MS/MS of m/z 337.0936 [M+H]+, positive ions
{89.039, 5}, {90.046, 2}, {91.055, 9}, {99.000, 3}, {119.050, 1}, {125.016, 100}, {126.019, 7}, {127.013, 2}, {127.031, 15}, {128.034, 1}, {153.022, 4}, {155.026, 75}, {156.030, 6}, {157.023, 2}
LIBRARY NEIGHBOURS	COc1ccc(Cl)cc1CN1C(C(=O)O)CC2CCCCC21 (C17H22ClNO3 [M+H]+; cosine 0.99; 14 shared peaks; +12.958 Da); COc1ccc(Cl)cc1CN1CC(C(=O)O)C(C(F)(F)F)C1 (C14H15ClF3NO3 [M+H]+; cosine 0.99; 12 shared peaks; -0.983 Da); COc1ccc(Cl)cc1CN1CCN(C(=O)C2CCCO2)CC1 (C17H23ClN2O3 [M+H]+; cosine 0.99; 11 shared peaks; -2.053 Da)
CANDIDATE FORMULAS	C14H16ClF3N2O2 (+3.2 ppm), C19H19Cl2F (+4.6 ppm), C16H15F2N2O2P (+7.1 ppm), C11H17ClN4O6 (+7.9 ppm); 93 CHNOPSFCl formulas within 10 ppm
FORMULA	C14H16ClF3N2O2
FRAGMENTS	155.026 C8H8ClO+
SMILES	COc1ccc(Cl)cc1CN1CC(C(N)=O)C(C(F)(F)F)C1
INSTRUMENT	Bruker timsTOF Pro 2
COLLISION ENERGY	40 eV
CCS	169.3
